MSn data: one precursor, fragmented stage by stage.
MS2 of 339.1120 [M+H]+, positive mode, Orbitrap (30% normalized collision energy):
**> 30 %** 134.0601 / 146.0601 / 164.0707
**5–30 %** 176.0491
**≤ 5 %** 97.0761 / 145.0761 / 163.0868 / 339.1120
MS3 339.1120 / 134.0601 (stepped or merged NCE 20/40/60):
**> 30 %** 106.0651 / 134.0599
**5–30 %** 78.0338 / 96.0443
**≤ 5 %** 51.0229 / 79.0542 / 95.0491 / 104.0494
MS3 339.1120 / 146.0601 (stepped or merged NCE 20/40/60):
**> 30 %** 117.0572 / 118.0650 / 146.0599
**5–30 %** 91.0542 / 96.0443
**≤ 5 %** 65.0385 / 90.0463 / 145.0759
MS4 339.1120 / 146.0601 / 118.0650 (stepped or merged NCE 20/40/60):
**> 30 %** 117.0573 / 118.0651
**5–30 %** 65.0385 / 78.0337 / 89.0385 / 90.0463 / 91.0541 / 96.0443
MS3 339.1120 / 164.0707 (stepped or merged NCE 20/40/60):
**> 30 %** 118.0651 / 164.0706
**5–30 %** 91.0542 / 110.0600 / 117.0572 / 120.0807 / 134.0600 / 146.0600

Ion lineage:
C14H19N4O4S+, minus C6H11N3O3S gives C8H8NO+
C14H19N4O4S+, minus C5H11N3O3S gives C9H8NO+, minus CO gives C8H8N+
C14H19N4O4S+, minus C5H9N3O2S gives C9H10NO2+
FORMULA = C14H18N4O4S
SMILES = Cc1cnn(C)c1S(=O)(=O)NCC(Cc1ccccn1)C(=O)O
